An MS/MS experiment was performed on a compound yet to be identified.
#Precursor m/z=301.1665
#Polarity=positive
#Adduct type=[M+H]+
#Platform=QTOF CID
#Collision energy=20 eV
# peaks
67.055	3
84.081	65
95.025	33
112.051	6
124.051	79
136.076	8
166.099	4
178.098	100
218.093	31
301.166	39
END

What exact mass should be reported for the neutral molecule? 300.1586. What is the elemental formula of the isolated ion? C16H21N4O2+. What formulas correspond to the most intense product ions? 178.098 C9H12N3O+; 124.051 C5H6N3O+; 84.081 C5H10N+. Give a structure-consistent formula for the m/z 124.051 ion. C5H6N3O+. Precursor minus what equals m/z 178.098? C7H9NO. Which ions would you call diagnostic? 84.081 = tetrahydropyridinium (piperidine type). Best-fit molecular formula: C16H20N4O2. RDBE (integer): 9. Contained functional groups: amide, methoxy, aniline nitrogen, benzene ring, piperidine, pyrazole. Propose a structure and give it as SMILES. COc1cccc(NC2CCN(C(=O)c3cc[nH]n3)CC2)c1.
